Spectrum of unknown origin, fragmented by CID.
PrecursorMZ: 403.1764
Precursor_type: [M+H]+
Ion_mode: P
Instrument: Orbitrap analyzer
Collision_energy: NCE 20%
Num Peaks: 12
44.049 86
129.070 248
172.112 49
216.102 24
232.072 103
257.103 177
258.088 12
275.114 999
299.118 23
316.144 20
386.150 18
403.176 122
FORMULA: C23H22N4O3
GROUPS: amide; benzene ring; morpholine; pyrazole
SMILES: NC(=O)c1cc(C(=O)N2CCOC3(CCc4ccccc43)C2)nn1-c1ccccc1
